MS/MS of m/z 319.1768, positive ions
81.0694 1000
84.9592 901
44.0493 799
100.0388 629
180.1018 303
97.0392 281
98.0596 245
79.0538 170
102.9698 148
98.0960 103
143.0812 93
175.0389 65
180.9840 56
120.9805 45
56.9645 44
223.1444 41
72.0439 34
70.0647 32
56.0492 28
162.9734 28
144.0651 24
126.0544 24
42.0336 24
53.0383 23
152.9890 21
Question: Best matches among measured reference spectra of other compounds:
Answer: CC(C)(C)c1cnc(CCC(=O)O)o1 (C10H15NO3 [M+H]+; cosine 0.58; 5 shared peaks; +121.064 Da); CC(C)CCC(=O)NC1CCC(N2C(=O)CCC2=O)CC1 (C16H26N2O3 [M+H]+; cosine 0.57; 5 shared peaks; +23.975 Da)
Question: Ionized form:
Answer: [M+H]+
Question: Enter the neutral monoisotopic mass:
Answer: 318.1692
Question: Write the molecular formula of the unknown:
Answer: C16H22N4O3
Question: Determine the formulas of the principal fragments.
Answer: 180.1018 C10H14NO2+, 100.0388 C4H6NO2+, 98.0960 C6H12N+, 98.0596 C5H8NO+, 97.0392 C4H5N2O+, 81.0694 C6H9+, 79.0538 C6H7+, 44.0493 C2H6N+
Question: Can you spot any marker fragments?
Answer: 70.0647 = pyrrolinium (proline/pyrrolidine immonium)
Question: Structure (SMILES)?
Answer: CN1CC(C(=O)NC2CCC(Oc3ncccn3)CC2)CC1=O
Question: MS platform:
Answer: Orbitrap ID-X
Question: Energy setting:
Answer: NCE 60%
